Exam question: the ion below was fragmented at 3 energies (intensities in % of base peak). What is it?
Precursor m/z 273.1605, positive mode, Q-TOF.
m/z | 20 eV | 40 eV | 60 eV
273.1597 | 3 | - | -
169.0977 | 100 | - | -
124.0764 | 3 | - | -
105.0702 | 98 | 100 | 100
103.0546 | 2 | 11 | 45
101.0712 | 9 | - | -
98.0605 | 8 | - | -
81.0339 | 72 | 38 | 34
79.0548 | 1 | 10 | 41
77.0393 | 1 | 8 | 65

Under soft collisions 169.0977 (C8H13N2O2+) leads; under hard collisions 105.0702 (C8H9+) leads.
ADDUCT	[M+H]+
FRAGMENTS	169.0977 C8H13N2O2+; 105.0702 C8H9+; 103.0546 C8H7+; 81.0339 C5H5O+; 79.0548 C6H7+; 77.0393 C6H5+
FORMULA	C16H20N2O2
SMILES	CC(c1ccccc1)N(C)CC(=O)NCc1ccco1
